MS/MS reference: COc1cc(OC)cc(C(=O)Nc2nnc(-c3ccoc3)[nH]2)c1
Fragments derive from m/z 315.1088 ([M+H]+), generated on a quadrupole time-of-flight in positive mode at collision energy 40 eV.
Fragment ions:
| m/z | rel. int. |
|---|---|
| 77.0389 | 20 |
| 78.0341 | 3 |
| 79.0544 | 6 |
| 92.0259 | 4 |
| 94.0414 | 5 |
| 106.0288 | 6 |
| 107.0129 | 6 |
| 107.0492 | 23 |
| 109.0649 | 9 |
| 122.0366 | 72 |
| 137.0600 | 99 |
| 149.0466 | 4 |
| 164.0707 | 2 |
| 165.0549 | 95 |
| 177.0412 | 6 |
| 239.0562 | 17 |
| 254.0798 | 21 |
| 269.1038 | 3 |
| 282.0763 | 4 |
| 297.0988 | 100 |
CCS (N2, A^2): 177.6
